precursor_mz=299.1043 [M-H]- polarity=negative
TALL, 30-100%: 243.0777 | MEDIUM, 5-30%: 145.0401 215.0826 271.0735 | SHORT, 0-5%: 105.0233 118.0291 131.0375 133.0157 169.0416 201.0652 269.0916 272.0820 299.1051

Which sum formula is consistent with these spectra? C16H16N2O4
What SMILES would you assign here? O=C(OCC1CC1)c1cc(-c2ccc3c(c2)OCCO3)n[nH]1
Which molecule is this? cyclopropylmethyl 3-(2,3-dihydro-1,4-benzodioxin-6-yl)-1H-pyrazole-5-carboxylate
Instrument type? Bruker timsTOF Pro 2
CE: 40 eV
